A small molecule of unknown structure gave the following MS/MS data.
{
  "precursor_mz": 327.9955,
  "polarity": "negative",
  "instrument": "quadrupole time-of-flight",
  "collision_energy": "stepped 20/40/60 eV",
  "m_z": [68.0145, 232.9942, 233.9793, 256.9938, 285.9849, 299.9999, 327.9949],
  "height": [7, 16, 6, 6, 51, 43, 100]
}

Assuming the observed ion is [M-H]-, M is 327.9955 + 1.0073 = 329.0028 Da.
Formula: C15H8ClN3O2S, +0.6 ppm, RDBE 13 (one of 92 candidates at 10 ppm).
Annotated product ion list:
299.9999 C14H7ClN3OS-, loss of carbon monoxide (CO)
232.9942 C11H6ClN2S-, loss of C4HNO2
68.0145 C3H2NO-, loss of C12H5ClN2OS
Observed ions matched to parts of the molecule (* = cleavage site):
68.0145 *c1ccon1
Verdict: O=c1[nH]c(-c2ccon2)nc2cc(-c3ccccc3Cl)sc12 (formula C15H8ClN3O2S).
